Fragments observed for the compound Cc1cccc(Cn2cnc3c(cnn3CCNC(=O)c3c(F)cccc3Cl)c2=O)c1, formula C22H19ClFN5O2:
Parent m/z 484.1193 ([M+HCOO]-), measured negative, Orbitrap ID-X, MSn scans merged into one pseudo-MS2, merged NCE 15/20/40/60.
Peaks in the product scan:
41.998 | 0.22 "CNO-" / 44.998 | 1.00 / 128.991 | 0.15 "C6H3ClF-" / 239.094 | 0.08 "C13H11N4O-" / 265.109 | 0.07 "C15H13N4O-" / 298.131 | 0.17 "C15H16N5O2-" / 308.116 | 0.30 "C16H14N5O2-" / 438.117 | 0.08
